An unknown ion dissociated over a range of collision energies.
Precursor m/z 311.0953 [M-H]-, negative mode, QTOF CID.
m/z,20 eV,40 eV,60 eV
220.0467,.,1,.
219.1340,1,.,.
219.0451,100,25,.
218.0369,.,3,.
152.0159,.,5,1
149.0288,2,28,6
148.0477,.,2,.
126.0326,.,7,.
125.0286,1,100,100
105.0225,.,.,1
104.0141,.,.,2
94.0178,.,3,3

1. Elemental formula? C16H13FN4O2
2. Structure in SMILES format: O=C(Nc1ccc(OCc2ccccn2)c(F)c1)c1cc[nH]n1
